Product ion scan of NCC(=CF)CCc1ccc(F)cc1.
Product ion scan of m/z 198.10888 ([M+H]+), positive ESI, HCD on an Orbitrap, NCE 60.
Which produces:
65.03836: 3% C5H5+, 109.04458: 19% C7H6F+, 115.05404: 11%, 127.03522: 2%, 133.04466: 14%, 135.06029: 7%, 141.06981: 3% C11H9+, 146.05247: 100% C10H7F+, 159.06036: 4%, 161.07611: 6% C11H10F+
